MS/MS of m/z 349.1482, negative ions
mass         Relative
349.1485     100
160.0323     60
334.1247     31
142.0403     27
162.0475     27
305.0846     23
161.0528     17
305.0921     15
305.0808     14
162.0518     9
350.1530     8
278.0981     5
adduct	[M-H]-
neutral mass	350.1543
formula	C20H19FN4O
fragments	334.1247 C19H15FN4O-, 160.0323 C8H3FN3-, 142.0403 C8H4N3-
neutral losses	CH3 (a methyl radical) to 334.1247
groups	lactam, benzene ring, pyrimidine, aryl fluoride
smiles	CC(Nc1ncnc2c(F)cccc12)c1ccc(N2CCCC2=O)cc1
instrument	Bruker timsTOF Pro 2
collision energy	40 eV
ccs	194.0
